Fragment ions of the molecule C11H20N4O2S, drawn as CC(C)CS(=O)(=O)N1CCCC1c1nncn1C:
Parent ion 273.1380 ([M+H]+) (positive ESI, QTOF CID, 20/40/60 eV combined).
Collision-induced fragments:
TALL [>30%]: [190.090; 273.139]
MEDIUM [5-30%]: [70.066; 84.056]
SHORT [<5%]: [134.028; 204.081]
CCS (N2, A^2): 160.7
